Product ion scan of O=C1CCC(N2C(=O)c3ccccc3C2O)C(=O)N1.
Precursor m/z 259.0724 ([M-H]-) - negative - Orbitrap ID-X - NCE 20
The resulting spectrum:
strong (>30%): 216.0660 [C12H10NO3-] 172.0762 [C11H10NO-] 128.0349 [C5H6NO3-]
medium (5-30%): 259.0720 [C13H11N2O4-] 231.0769 [C12H11N2O3-] 215.0820 [C12H11N2O2-] 198.0555 [C12H8NO2-] 133.0290 [C8H5O2-] 125.0351 [C5H5N2O2-] 41.9981 [CNO-]
weak (<5%): 160.0761 [C10H10NO-] 160.0398 [C9H6NO2-] 120.0450 [C7H6NO-] 82.0293 [C4H4NO-]
